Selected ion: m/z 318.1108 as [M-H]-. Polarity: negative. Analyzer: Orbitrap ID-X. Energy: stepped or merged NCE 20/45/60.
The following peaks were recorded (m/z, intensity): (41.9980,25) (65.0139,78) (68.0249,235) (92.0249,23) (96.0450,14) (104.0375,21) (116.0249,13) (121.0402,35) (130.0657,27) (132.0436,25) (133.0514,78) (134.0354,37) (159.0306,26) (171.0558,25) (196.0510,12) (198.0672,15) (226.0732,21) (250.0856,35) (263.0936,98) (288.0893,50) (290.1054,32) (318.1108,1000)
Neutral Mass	319.1182
Formula	C16H13N7O
Smiles	O=C(Nc1ccnc2ccnn12)c1ccc(Cn2cncn2)cc1
